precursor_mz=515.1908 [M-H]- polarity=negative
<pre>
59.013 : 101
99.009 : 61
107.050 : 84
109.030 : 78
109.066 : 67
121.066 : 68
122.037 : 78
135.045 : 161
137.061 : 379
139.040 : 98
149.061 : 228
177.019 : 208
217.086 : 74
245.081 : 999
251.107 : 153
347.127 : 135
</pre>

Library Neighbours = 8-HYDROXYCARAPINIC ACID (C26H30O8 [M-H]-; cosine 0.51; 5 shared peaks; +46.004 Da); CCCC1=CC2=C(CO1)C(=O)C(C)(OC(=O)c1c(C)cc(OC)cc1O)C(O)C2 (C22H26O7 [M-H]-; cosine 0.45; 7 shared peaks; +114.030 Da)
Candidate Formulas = C20H37FN2O8S2 (+1.0 ppm), C22H39Cl2FN2O4S (-2.1 ppm), C27H32O10 (-2.8 ppm); 201 CHNOPSFCl formulas within 5 ppm
Formula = C27H32O10
Precursor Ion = C27H31O10-
Fragments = 245.081 C14H13O4-; 149.061 C9H9O2-; 137.061 C8H9O2-
Diagnostic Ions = 59.013 = acetate or sugar cross-ring ion
Smiles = COC(=O)C(O)C1C2(C)CC3(O)C(C(=O)C2O)C24OC25CC(=O)OC(c2ccoc2)C5(C)CCC4C13C
Main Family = Meliaceae
Instrument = Orbitrap ID-X
Collision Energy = NCE 60
